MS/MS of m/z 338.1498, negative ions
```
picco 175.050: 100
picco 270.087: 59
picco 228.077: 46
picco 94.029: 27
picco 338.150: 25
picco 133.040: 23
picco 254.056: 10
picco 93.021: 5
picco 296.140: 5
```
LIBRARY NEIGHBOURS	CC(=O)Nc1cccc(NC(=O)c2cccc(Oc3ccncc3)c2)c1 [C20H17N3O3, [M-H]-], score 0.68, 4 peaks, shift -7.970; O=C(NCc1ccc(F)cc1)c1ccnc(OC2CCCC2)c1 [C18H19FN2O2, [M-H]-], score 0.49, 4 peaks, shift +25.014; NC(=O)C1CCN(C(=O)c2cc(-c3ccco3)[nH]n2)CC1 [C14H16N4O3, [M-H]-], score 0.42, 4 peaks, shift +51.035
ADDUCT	[M-H]-
NEUTRAL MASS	339.1583
FORMULA	C19H21N3O3
PRECURSOR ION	C19H20N3O3-
FRAGMENTS	296.140 C17H18N3O2-, 270.087 C14H12N3O3-, 254.056 C13H8N3O3-, 228.077 C12H10N3O2-, 175.050 C9H7N2O2-, 133.040 C7H5N2O-, 94.029 C5H4NO-, 93.021 C5H3NO-
NEUTRAL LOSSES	C2H2O (ketene) to 296.140
SMILES	C1CCC(Oc2cc(C(=O)Nc3cccc(NC(C)=O)c3)ccn2)C1
INSTRUMENT	Orbitrap ID-X
COLLISION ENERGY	45% (normalized)
